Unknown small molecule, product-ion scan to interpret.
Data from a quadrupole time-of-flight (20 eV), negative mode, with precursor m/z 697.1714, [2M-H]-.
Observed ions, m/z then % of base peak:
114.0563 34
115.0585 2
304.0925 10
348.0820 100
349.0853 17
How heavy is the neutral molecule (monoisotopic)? 349.0896. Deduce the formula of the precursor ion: C32H31F2N6O6S2-. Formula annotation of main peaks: 304.0925 C15H15FN3OS-, 114.0563 C5H8NO2-. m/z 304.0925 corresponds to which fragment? C15H15FN3OS-. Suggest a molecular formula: C16H16FN3O3S. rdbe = 10. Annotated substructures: carboxylic acid, urea, benzene ring, pyrrolidine, thiazole, aryl fluoride. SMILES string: O=C(O)C1CCN(C(=O)Nc2ncc(Cc3ccccc3F)s2)C1. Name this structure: 1-({5-[(2-fluorophenyl)methyl]-1,3-thiazol-2-yl}carbamoyl)pyrrolidine-3-carboxylic acid.
